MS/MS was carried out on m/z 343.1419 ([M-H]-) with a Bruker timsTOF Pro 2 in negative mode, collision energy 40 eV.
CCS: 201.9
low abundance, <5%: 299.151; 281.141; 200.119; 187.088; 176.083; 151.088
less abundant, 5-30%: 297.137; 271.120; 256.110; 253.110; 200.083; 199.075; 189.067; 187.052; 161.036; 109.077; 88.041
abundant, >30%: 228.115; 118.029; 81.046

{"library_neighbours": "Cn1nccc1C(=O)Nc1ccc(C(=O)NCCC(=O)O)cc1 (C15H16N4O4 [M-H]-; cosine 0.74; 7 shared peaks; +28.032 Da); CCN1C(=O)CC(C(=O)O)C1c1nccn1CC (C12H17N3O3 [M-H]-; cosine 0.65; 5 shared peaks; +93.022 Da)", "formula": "C17H20N4O4", "fragments": "271.120 C14H15N4O2-; 228.115 C13H14N3O-; 189.067 C10H9N2O2-; 118.029 C7H4NO-; 81.046 C4H5N2-", "groups": "carboxylic acid, amide, benzene ring, pyrazole", "smiles": "CC(NC(=O)c1ccc(NC(=O)c2cc(C)nn2CC)cc1)C(=O)O", "name": "2-{[4-(1-ethyl-3-methyl-1H-pyrazole-5-amido)phenyl]formamido}propanoic acid"}
